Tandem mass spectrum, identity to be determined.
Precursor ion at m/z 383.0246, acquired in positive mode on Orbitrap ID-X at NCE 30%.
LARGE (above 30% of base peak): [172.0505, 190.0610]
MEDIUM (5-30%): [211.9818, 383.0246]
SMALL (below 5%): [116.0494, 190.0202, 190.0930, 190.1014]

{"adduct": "[M+H]+", "precursor_ion": "C16H12BrN6O+", "fragments": "211.9818 C7H7BrN3+; 172.0505 C9H6N3O+", "formula": "C16H11BrN6O", "groups": "amide, benzene ring, pyridine, pyrazole, aryl bromide", "smiles": "O=C(Nc1n[nH]c2cc(Br)ccc12)c1cc(-c2cccnc2)n[nH]1"}
